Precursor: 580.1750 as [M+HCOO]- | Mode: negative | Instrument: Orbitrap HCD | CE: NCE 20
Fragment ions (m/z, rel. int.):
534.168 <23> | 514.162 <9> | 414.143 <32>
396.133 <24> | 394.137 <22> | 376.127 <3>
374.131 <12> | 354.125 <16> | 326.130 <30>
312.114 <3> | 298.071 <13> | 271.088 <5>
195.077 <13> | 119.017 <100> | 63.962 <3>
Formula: C23H29F4N3O5S
Precursor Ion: C24H30F4N3O7S-
Fragments: 534.168 C23H28F4N3O5S-, 514.162 C23H27F3N3O5S-, 376.127 C19H17F3N3O2-, 119.017 C4H7O2S-, 63.962 O2S-
Neutral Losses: CH2O2 (formic acid from the adduct) to 534.168
Smiles: CCC(NC(=O)C(CS(=O)(=O)CC1CC1)NC(c1ccc(F)cc1)C(F)(F)F)C(=O)C(=O)NC1CC1
